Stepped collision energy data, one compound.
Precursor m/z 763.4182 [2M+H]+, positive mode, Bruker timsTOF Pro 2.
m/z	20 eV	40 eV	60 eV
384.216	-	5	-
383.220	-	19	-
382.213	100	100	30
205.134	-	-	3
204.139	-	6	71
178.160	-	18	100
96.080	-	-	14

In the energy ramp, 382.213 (C22H28N3O3+) starts as the base peak and 178.160 (C12H20N+) ends as it.
Annotate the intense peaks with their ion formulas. 382.213 C22H28N3O3+, 204.139 C13H18NO+, 178.160 C12H20N+, 96.080 C6H10N+
Formula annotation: C22H27N3O3
Give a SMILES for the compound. Cc1cc(C(=O)Nc2ccc3c(c2)N(C)C(=O)CO3)c(C)n1C1CCCCC1
